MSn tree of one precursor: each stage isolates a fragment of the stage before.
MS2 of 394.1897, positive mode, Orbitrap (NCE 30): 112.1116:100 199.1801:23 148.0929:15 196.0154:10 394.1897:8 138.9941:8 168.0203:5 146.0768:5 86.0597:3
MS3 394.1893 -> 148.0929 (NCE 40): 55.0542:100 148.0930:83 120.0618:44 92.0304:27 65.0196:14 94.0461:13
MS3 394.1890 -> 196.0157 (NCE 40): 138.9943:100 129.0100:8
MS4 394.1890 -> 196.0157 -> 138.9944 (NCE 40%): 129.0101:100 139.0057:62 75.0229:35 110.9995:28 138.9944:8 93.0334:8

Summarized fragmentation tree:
C20H29ClN3O3+ -(C11H22N2O)-> C9H7ClNO2+ -(C2H3NO)-> C7H4ClO+
- Name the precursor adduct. [M+H]+
- Deduce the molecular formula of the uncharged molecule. C20H28ClN3O3
- Inferred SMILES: O=C(NCC(=O)N1CCC(CCN2CCOCC2)CC1)c1cccc(Cl)c1
